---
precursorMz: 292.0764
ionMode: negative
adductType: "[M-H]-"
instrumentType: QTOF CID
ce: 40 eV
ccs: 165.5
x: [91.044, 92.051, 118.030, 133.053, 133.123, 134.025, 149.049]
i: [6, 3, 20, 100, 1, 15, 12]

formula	C13H15N3O3S
groups	amide, nitrile, sulfonamide, benzene ring
smiles	CC(=O)Nc1ccc(S(=O)(=O)N(CC#N)C2CC2)cc1
name	N-{4-[(cyanomethyl)(cyclopropyl)sulfamoyl]phenyl}acetamide
